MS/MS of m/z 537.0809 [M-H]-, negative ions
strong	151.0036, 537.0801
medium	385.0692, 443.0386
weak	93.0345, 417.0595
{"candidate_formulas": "C17H16FN10O8P (+1.4 ppm), C25H19ClN4O8 (-1.8 ppm), C16H20F6N6O4S2 (-1.8 ppm), C30H18O10 (-3.4 ppm), C17H25F3N2O10S2 (-3.9 ppm); 374 CHNOPSFCl formulas within 5 ppm", "formula": "C30H18O10", "diagnostic_ions": "151.0036 = flavonoid A-ring RDA ion (1,3A-)", "class": "Flavonoids / Biflavonoids and polyflavonoids", "np_class": "Shikimates and Phenylpropanoids; Flavonoids; Flavones", "smiles": "O=c1c(-c2c(O)cc(O)c3c(=O)cc(-c4ccc(O)cc4)oc23)c(-c2ccc(O)cc2)oc2cc(O)cc(O)c12", "name": "3,8'-Biapigenin", "reported_from": "Hypericum perforatum, Hypericum thasium, among others", "instrument": "Orbitrap ID-X", "collision_energy": "NCE 20"}
